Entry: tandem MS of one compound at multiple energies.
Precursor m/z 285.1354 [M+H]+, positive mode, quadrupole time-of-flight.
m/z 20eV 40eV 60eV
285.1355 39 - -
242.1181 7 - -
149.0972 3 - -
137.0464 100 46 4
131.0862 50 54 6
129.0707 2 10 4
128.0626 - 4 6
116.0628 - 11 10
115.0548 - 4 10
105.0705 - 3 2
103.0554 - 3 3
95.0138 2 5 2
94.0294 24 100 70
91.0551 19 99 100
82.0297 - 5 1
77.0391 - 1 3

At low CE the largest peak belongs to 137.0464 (C5H5N4O+); by high CE, 91.0551 (C7H7+) is largest.
Major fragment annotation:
137.0464 C5H5N4O+, 131.0862 C10H11+, 116.0628 C9H8+, 115.0548 C9H7+, 91.0551 C7H7+
Provide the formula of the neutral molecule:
C15H16N4O2
Write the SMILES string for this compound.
OC(CCc1ccccc1)Cn1nnc(-c2ccco2)n1
